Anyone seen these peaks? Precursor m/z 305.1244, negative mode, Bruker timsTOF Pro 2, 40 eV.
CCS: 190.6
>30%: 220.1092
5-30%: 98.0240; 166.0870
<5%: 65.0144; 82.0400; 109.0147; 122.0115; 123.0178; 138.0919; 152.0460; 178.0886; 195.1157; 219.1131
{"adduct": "[M-H]-", "formula": "C14H18N4O4", "smiles": "C1(C(=O)Nc2cc(C(=O)O)n[nH]2)CC(=O)N(C2CCCC2)C1"}
